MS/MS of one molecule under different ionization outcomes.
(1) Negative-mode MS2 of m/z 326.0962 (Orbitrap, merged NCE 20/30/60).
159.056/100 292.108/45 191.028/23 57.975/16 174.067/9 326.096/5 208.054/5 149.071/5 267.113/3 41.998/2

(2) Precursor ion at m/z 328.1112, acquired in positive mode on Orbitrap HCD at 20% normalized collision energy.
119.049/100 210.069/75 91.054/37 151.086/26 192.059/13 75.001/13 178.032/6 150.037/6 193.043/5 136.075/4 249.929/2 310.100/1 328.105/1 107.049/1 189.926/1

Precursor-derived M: 327.1035 from 326.0962 as [M-H]-; 327.1039 from 328.1112 as [M+H]+.
Q: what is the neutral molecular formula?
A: C17H17N3O2S
Q: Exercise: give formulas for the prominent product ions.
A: from the [M-H]- precursor, 208.054 C9H10N3OS-; 191.028 C9H7N2OS-; 149.071 C8H9N2O-; 57.975 CNS-
Q: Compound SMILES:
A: Cc1cccc(C(=O)NC(=S)NNC(=O)Cc2ccccc2)c1
